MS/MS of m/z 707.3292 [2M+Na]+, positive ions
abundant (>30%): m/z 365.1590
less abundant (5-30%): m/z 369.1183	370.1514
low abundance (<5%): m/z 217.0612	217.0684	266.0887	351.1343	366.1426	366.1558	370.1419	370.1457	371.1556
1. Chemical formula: C18H22N4O3
2. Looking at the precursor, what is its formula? C36H44N8NaO6+
3. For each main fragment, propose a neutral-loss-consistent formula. 365.1590 C18H22N4NaO3+; 217.0612 C11H9N2O3+
4. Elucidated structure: CC(=O)NC(C)(C)c1noc(C2CC(=O)N(c3ccc(C)cc3)C2)n1
5. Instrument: Bruker timsTOF Pro 2
6. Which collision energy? 60 eV
7. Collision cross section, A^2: 255.3
